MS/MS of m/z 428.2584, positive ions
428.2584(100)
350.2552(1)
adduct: [M]+
formula: C29H34NO2+
instrument: Orbitrap ID-X
collision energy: NCE 20
